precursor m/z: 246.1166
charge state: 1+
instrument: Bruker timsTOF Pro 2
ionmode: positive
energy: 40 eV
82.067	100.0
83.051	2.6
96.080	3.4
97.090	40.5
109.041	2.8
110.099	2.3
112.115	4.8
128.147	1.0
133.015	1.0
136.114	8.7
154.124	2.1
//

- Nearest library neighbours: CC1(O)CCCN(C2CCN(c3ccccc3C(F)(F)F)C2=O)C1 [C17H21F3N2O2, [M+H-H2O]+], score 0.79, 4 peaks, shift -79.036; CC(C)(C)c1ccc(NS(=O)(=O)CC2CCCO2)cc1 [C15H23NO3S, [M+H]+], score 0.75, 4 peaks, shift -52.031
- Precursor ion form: [M+H-CH3OH]+
- What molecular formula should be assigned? C12H23NO4S
- Write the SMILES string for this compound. COC1(C)CCCN(S(=O)(=O)CC2CCOC2)C1
